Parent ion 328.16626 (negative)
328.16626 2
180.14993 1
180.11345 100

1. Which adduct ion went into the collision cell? [M-H]-
2. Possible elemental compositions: C15H27ClF3NO (+0.6 ppm), C18H23N3O3 (-1.2 ppm), C13H24ClN7O (+1.4 ppm), C13H26F3N3OS (-4.0 ppm); 18 CHNOPSFCl formulas within 5 ppm
3. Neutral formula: C18H23N3O3
4. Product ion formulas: 180.11345 C9H14N3O-
5. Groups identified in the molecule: carboxylic acid, amide, benzene ring, pyrazole
6. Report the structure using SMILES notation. Cc1c(C(=O)NCC(C(=O)O)c2ccccc2)cnn1C(C)(C)C
7. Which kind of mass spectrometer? Orbitrap ID-X
8. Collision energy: 15% (normalized)
